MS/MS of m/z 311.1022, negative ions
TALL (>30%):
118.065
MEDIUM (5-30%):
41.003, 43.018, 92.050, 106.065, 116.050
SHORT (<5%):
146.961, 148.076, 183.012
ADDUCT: [M-H]-
CANDIDATE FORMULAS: C18H17FN2S (-0.5 ppm), C8H15F3N8S (+0.7 ppm), C12H17ClN6O2 (-2.2 ppm), C9H17F5N2O4 (-4.4 ppm), C17H16N2O4 (-4.9 ppm); 30 CHNOPSFCl formulas within 5 ppm
FORMULA: C17H16N2O4
SMILES: O=C(Nc1ccccc1)OCC1CN(c2ccccc2)C(=O)O1
INSTRUMENT: Orbitrap ID-X
COLLISION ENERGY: NCE 60
